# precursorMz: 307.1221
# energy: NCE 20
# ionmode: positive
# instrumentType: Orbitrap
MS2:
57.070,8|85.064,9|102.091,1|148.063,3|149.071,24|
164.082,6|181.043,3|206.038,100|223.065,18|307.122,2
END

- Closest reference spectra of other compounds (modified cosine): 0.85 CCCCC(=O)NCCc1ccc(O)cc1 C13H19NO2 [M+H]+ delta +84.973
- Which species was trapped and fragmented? [M+H]+
- What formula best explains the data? C14H18N4O2S
- PRECURSOR_FORMULA: C14H19N4O2S+
- Fragmentation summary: 223.065 C9H11N4OS+, 206.038 C9H8N3OS+, 164.082 C8H10N3O+, 149.071 C8H9N2O+, 85.064 C5H9O+, 57.070 C4H9+
- Marker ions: 57.070 = butyl cation
- Give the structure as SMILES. N#Cc1c(C)cc(C)n(NC(=S)NC(=O)CC(C)C)c1=O
